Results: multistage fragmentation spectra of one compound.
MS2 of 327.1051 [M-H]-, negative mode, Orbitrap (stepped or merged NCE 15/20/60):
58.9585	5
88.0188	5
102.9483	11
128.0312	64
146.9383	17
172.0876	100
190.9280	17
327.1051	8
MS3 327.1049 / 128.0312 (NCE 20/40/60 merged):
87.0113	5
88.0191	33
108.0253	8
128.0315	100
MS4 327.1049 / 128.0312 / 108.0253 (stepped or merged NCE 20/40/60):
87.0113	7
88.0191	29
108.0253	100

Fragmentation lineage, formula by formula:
C17H13F2N4O-, minus C11H9N3O gives C6H4F2N-, minus FH gives C6H3FN-
Q: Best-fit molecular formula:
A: C17H14F2N4O
Q: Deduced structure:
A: Cc1cc(NC(=O)Nc2ccc(F)c(F)c2)n(-c2ccccc2)n1
